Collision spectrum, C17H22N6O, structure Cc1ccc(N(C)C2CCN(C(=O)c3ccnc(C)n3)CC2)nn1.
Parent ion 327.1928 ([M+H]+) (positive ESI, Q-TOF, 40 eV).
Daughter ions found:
30-100%: m/z 93.0450 [C5H5N2+]	124.0874 [C6H10N3+]	150.0669 [C7H8N3O+]
5-30%: m/z 204.1134 [C11H14N3O+]	121.0404 [C6H5N2O+]	95.0605 [C5H7N2+]	110.0602 [C6H8NO+]
0-5%: m/z 233.1398 [C12H17N4O+]	176.1186 [C10H14N3+]	136.0872 [C7H10N3+]	82.0653 [C5H8N+]	175.0873 [C10H11N2O+]	66.0341 [C4H4N+]
CCS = 172.4
